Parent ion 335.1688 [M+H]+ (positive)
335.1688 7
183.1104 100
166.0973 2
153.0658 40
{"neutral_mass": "334.1617", "formula": "C14H21F3N4O2", "fragments": "183.1104 C7H14F3N2+, 153.0658 C7H9N2O2+", "smiles": "CC(C)c1cc(NC(=O)N2CCN(CC(F)(F)F)C(C)C2)no1", "instrument": "Orbitrap ID-X", "collision_energy": "NCE 15%"}
